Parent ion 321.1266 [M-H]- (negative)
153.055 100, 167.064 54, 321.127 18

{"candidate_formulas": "C9H16F6N6 (-0.6 ppm), C14H21F3N2OS (+3.7 ppm), C16H22N2O3S (-3.8 ppm); 24 CHNOPSFCl formulas within 5 ppm", "formula": "C16H22N2O3S", "groups": "carboxylic acid; amide; thiazole", "smiles": "C1Cc2nc(NC(=O)C3CCCCC3C(=O)O)sc2CC1C", "name": "2-[(6-methyl-4,5,6,7-tetrahydro-1,3-benzothiazol-2-yl)carbamoyl]cyclohexanecarboxylic acid", "instrument": "Orbitrap ID-X", "collision_energy": "20% (normalized)"}
